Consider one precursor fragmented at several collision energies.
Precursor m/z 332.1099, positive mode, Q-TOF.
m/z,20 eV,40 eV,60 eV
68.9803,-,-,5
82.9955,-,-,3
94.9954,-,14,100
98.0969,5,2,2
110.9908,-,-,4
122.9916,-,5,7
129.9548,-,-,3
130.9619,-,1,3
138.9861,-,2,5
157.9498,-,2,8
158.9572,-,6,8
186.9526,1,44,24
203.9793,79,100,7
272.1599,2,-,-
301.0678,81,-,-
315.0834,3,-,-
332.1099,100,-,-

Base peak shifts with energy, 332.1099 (C13H22N3O3S2+) first, then 94.9954 (C5H3S+) at the top of the ramp.
Question: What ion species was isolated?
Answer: [M+H]+
Question: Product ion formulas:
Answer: 301.0678 C12H17N2O3S2+, 203.9793 C6H6NO3S2+, 186.9526 C6H3O3S2+, 94.9954 C5H3S+
Question: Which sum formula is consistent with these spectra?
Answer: C13H21N3O3S2
Question: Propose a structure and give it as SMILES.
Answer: s1c(C(=O)N2CCC(CNC)CC2)cc(S(N)(=O)=O)c1C
Question: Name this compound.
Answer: 2-methyl-5-{4-[(methylamino)methyl]piperidine-1-carbonyl}thiophene-3-sulfonamide
